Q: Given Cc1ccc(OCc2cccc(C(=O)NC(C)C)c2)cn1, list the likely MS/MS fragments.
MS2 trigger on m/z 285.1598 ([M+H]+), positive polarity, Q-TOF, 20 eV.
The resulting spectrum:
+ (0-5%): 118.0422 [C8H6O+]. ++ (5-30%): 119.0500 [C8H7O+] 176.1081 [C11H14NO+]. +++ (30-100%): 226.0869 [C14H12NO2+] 285.1603 [C17H21N2O2+].
Collision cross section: 167.7
